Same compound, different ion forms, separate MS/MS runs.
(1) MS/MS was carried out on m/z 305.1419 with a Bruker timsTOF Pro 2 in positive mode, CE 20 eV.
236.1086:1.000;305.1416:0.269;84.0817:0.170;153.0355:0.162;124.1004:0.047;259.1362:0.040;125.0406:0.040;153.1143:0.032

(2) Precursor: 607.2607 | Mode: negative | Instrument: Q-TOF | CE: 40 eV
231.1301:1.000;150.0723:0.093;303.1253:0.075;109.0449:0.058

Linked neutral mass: 304.1346 from 305.1419 as [M+H]+, 304.1340 from 607.2607 as [2M-H]-
Molecular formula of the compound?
C15H17FN4O2
Interpreted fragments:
from the [2M-H]- precursor, 150.0723 C9H9FN-, 109.0449 C7H6F-
SMILES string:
O=C(O)C(c1ccc(F)cc1)N1CCCC(n2ccnn2)C1
